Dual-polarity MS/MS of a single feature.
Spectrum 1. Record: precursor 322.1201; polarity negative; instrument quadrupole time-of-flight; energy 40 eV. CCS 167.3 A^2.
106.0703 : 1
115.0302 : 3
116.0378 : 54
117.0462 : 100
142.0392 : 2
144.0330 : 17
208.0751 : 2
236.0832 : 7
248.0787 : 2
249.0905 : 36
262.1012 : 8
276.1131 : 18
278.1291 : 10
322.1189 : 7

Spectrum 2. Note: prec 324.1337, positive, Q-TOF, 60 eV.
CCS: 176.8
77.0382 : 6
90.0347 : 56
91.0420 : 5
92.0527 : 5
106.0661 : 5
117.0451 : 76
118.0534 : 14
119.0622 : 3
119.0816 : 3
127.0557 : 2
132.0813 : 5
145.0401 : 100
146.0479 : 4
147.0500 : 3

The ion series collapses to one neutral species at 323.1274 from 322.1201 as [M-H]-; 323.1264 from 324.1337 as [M+H]+.
Empirical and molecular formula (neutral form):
C18H17N3O3
Give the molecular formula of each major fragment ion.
from the [M+H]+ precursor, 145.0401 C8H5N2O+, 118.0534 C7H6N2+, 117.0451 C7H5N2+, 90.0347 C6H4N+, 77.0382 C6H5+
Can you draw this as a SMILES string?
CC(Cc1ccc(NC(=O)c2ccc3[nH]ncc3c2)cc1)C(=O)O
